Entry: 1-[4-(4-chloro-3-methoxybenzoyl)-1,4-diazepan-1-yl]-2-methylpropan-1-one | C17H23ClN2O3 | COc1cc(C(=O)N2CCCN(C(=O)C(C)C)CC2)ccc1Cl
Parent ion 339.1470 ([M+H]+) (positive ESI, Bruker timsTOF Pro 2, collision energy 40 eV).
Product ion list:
77.0386 (5, C6H5+), 105.0701 (11), 111.0001 (4, C6H4Cl+), 125.9872 (4, C6H3ClO+), 141.0107 (17, C7H6ClO+), 169.0057 (100, C8H6ClO2+), 226.0633 (5, C11H13ClNO2+), 269.1044 (3, C13H18ClN2O2+)
